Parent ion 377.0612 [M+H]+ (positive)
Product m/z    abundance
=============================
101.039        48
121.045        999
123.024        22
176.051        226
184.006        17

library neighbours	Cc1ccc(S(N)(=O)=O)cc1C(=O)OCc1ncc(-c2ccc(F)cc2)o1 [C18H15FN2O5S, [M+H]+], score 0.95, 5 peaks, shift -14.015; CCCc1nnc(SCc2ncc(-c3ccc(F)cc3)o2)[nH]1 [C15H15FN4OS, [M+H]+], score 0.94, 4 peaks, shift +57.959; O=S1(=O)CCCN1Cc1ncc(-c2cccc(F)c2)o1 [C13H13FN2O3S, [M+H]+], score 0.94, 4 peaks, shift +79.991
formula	C17H13FN2O5S
fragments	176.051 C10H7FNO+
smiles	o1c(-c2ccc(F)cc2)cnc1COC(=O)c1ccc(S(N)(=O)=O)cc1
instrument	Bruker timsTOF Pro 2
collision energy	40 eV
ccs	195.4
